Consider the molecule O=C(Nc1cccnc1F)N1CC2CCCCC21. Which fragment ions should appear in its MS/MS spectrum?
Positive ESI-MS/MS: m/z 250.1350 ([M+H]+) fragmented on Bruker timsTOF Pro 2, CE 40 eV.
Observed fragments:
	139.0311=100 C6H4FN2O+
	95.0860=34 C7H11+
	119.0245=31 C6H3N2O+
	136.0514=16 C6H6N3O+
	91.0296=14 C5H3N2+
	93.0701=6 C7H9+
	148.0516=5 C7H6N3O+
	113.0519=5 C5H6FN2+
	93.0451=4 C5H5N2+
	112.1120=3 C7H14N+
	108.0555=2 C5H6N3+
	77.0390=2 C6H5+
CCS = 156.0
